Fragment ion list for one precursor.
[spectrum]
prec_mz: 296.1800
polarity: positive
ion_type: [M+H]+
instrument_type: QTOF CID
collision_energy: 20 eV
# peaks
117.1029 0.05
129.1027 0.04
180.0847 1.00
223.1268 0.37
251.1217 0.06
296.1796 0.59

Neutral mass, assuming [M+H]+: 296.1800 - 1.0073 = 295.1727 Da.
Candidates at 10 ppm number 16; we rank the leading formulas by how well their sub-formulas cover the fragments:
C15H25N3OS +3.0 ppm, 100%
C8H22FN9S +8.2 ppm, 90%
C12H23F2N3O3 +6.7 ppm, 34%
Final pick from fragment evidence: C15H25N3OS, at +3.0 ppm, RDBE 5.
Top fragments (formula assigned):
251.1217 C13H19N2OS+, loss of dimethylamine or ethylamine (C2H7N)
223.1268 C12H19N2S+, loss of C3H7NO
180.0847 C10H14NS+, loss of C5H12N2O
129.1027 C6H13N2O+, loss of C9H13NS
117.1029 C5H13N2O+, loss of C10H13NS
The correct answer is 2-{[(6,6-dimethyl-4,5,6,7-tetrahydro-1,3-benzothiazol-2-yl)methyl](methyl)amino}-N,N-dimethylacetamide, C15H25N3OS, SMILES CN(CC(=O)N(C)C)Cc1nc2c(s1)CC(C)(C)CC2.
